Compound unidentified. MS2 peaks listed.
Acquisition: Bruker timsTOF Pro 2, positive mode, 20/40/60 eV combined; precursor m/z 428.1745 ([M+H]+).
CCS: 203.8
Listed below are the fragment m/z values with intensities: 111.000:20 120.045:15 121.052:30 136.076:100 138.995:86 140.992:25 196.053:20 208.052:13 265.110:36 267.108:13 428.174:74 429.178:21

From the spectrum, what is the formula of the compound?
C23H26ClN3O3
In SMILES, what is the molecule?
COc1ccccc1N1CCC(N2CCCN(C(=O)c3ccc(Cl)cc3)CC2)C1=O
